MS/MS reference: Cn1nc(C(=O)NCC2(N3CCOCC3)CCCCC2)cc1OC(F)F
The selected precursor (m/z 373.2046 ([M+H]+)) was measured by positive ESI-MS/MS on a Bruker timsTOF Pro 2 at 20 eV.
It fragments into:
373.206 999 / 286.137 647 / 192.059 415 / 175.032 84 / 88.077 68
Ion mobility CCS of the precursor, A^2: 187.0
